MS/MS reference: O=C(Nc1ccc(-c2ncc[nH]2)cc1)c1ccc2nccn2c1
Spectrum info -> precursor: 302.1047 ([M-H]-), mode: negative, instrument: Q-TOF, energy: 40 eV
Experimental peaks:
117.046/100[C7H5N2-]  184.052/97[C10H6N3O-]  259.096/6  141.044/3[C9H5N2-]  302.102/2[C17H12N5O-]
